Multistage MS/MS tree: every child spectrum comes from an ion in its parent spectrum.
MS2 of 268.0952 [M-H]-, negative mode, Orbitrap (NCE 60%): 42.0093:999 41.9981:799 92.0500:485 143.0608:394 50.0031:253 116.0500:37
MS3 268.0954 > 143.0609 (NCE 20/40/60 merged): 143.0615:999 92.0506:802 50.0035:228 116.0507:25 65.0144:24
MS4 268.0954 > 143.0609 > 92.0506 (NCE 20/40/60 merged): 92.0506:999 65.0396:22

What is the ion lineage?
C12H10N7O- -(C3H3N5O)-> C9H7N2- -(C3HN)-> C6H6N-
{"formula": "C12H11N7O", "smiles": "O=C(NCc1nn[nH]n1)c1ccn(-c2ccccc2)n1"}
